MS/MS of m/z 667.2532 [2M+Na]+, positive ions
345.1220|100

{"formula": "C19H18N2O3", "precursor_ion": "C38H36N4NaO6+", "instrument": "Bruker timsTOF Pro 2", "collision_energy": "20 eV", "ccs": "259.2"}
